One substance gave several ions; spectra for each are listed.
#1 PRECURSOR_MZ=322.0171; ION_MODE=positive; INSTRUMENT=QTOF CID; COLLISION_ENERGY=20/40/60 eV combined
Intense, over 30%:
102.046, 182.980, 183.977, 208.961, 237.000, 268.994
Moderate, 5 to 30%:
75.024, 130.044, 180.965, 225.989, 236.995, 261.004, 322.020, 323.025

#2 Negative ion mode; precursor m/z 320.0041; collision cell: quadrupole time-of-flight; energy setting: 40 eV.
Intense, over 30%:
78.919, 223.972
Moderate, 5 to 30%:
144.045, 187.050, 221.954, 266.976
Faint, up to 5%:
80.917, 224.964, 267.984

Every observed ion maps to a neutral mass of 321.0098 from 322.0171 as [M+H]+, 321.0114 from 320.0041 as [M-H]-.
{"formula": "C13H12BrN3O2", "fragments": "from the [M+H]+ precursor, 268.994 C10H10BrN2O2+; 208.961 C9H6BrO+; 183.977 C7H7BrN+; 182.980 C8H8Br+; 102.046 C8H6+", "smiles": "c1c(Br)cccc1C1CC(=O)N(CCC#N)C(=O)N1"}
